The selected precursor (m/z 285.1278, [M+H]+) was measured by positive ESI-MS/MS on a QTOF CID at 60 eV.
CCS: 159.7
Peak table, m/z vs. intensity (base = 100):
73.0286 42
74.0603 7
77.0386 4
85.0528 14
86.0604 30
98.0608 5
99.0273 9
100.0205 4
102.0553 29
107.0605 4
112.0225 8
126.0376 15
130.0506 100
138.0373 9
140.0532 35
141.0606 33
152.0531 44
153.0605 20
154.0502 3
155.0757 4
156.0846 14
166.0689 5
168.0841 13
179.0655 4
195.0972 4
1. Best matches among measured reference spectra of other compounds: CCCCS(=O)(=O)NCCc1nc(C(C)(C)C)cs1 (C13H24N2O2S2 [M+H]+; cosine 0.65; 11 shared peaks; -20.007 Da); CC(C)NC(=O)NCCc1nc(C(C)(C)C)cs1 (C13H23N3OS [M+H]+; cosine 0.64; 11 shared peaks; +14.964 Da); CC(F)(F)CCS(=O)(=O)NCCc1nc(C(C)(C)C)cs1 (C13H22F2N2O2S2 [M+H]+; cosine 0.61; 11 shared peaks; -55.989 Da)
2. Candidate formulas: C13H20N2O3S (+3.7 ppm), C9H20N2O8 (-5.1 ppm), C8H18F2N6OS (-9.0 ppm); 31 CHNOPSFCl formulas within 10 ppm
3. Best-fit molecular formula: C13H20N2O3S
4. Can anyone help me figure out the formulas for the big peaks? 152.0531 C8H10NS+, 130.0506 C5H8NO3+, 73.0286 C3H5O2+
5. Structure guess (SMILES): CC(C)(C)c1csc(C2CN(CC(=O)O)CCO2)n1
